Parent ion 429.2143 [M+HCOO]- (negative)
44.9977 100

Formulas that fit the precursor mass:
C21H28N4O3 (-0.1 ppm), C16H31F3N4OS (-2.5 ppm), C14H25FN10O2 (+3.9 ppm); 29 CHNOPSFCl formulas within 5 ppm
What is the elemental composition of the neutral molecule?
C21H28N4O3
Canonical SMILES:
c1cc(OCC)ccc1-c1ccc(=O)n(CCNC(=O)NC2CCCCC2)n1
Instrument:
Orbitrap ID-X
CE:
NCE 20%
